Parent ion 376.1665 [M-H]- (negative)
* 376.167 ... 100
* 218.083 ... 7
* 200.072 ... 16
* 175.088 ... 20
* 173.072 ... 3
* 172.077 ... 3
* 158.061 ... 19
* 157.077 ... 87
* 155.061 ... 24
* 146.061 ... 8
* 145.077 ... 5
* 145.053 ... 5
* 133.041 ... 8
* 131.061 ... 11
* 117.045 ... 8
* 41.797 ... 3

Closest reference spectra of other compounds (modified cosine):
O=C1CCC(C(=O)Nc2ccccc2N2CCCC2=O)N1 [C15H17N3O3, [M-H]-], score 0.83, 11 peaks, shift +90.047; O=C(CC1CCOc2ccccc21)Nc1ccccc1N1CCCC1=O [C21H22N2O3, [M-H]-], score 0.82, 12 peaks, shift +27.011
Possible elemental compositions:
C14H24F5N3O3 (0.0 ppm), C22H23N3O3 (-0.4 ppm), C19H27ClF3NO (+1.2 ppm), C17H24ClN7O (+1.8 ppm); 33 CHNOPSFCl formulas within 5 ppm
Neutral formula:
C22H23N3O3
Double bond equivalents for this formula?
13
Any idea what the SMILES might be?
C(CC(=O)Nc1ccccc1N1CCCC1=O)Cc1ccc2c(c1)CC(=O)N2
Instrument:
Orbitrap ID-X
Collision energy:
stepped or merged NCE 20/45/60
